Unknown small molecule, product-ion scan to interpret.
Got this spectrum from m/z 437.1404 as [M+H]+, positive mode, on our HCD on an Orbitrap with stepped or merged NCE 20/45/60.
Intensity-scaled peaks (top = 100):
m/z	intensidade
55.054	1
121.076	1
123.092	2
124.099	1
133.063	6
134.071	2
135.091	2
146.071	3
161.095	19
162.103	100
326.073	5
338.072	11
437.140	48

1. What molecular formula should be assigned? C20H25ClN4O3S
2. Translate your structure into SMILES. CCn1c(CNC(=O)C2CCC2)nc2c1CN(S(=O)(=O)c1ccc(Cl)cc1)CC2
